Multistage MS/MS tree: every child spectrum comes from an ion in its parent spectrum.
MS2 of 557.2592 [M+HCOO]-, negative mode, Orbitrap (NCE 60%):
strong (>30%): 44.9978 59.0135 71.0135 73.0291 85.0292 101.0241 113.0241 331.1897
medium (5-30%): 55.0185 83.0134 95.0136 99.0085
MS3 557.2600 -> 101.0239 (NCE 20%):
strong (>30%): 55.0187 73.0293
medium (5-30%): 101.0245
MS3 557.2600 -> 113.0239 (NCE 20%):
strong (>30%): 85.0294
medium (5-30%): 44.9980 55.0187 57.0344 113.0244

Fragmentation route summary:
C27H41O12- -(C23H36O9)-> C4H5O3-
C27H41O12- -(C22H36O9)-> C5H5O3-
FORMULA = C26H40O10
CLASS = Organooxygen compounds / Carbohydrates and carbohydrate conjugates
NAME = 3-O-beta-D-Glucopyranosylandrographolide
SMILES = C=C1CCC2C(C)(CO)C(OC3OC(CO)C(O)C(O)C3O)CCC2(C)C1CC=C1C(=O)OCC1O
